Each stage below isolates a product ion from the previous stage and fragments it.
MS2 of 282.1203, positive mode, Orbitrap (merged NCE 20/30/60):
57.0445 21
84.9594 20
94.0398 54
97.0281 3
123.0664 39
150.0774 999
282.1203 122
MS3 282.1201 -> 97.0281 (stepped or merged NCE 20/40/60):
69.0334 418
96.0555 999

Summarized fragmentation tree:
C11H16N5O4+ -(C6H11N5O2)-> C5H5O2+
- How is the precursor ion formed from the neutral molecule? [M+H]+
- What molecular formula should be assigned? C11H15N5O4
- Can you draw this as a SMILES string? CNc1ncnc2c1ncn2C1OC(CO)C(O)C1O
- Known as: N6-Methyladenosine
